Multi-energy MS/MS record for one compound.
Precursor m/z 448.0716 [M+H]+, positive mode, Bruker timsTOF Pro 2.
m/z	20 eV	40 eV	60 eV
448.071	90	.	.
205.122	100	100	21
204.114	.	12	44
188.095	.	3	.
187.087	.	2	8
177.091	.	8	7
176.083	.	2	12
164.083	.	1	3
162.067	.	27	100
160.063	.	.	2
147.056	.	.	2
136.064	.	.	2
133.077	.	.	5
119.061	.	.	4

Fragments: 204.114 C11H14N3O+; 162.067 C8H8N3O+
Formula: C18H17ClF3N3O3S
Smiles: NC(=O)c1ccc(N2CCCC2)c(NS(=O)(=O)c2ccc(Cl)c(C(F)(F)F)c2)c1
